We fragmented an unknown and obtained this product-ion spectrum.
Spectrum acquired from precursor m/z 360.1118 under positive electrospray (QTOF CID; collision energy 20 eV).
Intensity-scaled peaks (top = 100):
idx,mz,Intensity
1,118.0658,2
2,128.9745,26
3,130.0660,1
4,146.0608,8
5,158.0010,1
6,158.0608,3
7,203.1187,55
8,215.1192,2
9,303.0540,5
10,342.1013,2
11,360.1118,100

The [M+H]+ assignment implies a neutral mass of 360.1118 - 1.0073 = 359.1045 Da.
formula_candidates=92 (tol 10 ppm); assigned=C18H18ClN3O3; error=+2.4 ppm; rdbe=11
Subformula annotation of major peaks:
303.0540 C15H12ClN2O3+, loss of C3H7N
203.1187 C12H15N2O+, loss of C6H4ClNO2
158.0608 C10H8NO+, loss of C8H11ClN2O2
146.0608 C9H8NO+, loss of C9H11ClN2O2
128.9745 C5H2ClO2+, loss of C13H17N3O
Fragments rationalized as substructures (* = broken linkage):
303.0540 *C(=O)CC(CNC(=O)c1ccoc1Cl)C(*)c1cccnc1
203.1187 *C1CC(=O)N(C2CC2)C1c1cccnc1
128.9745 *C(=O)c1ccoc1Cl
Identity: 2-chloro-N-{[(2R,3S)-1-cyclopropyl-5-oxo-2-(pyridin-3-yl)pyrrolidin-3-yl]methyl}furan-3-carboxamide, C18H18ClN3O3, structure N(CC1CC(=O)N(C2CC2)C1c1cccnc1)C(=O)c1ccoc1Cl.
